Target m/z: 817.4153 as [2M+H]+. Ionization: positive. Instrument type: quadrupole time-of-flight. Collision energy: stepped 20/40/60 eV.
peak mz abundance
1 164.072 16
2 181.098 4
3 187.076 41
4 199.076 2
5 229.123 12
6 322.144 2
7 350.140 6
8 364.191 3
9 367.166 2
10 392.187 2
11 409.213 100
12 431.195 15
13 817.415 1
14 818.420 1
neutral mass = 408.2049
formula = C24H28N2O4
smiles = CC(C)c1ccc2c(c1)C1(CCO2)CC1C(=O)NCc1cccc(OCC(N)=O)c1
